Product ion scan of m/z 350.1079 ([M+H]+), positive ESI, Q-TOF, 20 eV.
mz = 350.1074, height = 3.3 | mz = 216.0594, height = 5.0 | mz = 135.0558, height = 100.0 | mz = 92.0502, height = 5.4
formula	C17H17ClFN3O2
fragments	216.0594 C10H12ClFNO+; 135.0558 C7H7N2O+
smiles	O=C(NCc1ccccn1)N1CCOC(c2ccc(F)c(Cl)c2)C1
